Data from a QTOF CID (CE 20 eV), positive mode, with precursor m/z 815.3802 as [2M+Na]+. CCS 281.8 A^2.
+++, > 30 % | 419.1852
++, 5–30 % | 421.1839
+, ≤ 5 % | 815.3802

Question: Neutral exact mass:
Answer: 396.1944
Question: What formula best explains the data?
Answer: C17H28N6O3S
